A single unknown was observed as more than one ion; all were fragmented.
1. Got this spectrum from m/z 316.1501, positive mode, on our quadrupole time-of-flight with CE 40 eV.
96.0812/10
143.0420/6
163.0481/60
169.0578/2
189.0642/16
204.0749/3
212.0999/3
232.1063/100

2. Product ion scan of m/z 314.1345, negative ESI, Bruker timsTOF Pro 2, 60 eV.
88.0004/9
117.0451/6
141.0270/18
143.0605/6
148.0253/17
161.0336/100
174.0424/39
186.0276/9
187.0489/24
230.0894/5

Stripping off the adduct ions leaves 315.1428 from 316.1501 as [M+H]+, 315.1418 from 314.1345 as [M-H]-.
1. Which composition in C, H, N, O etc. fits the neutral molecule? C12H16F3N7
2. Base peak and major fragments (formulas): from the [M+H]+ precursor, 232.1063 C10H13F3N3+, 189.0642 C8H8F3N2+, 163.0481 C6H6F3N2+, 143.0420 C6H5F2N2+, 96.0812 C6H10N+
3. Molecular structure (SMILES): C1CCC(c2ncc(C(F)(F)F)[nH]2)CN1Cc1nnnn1C
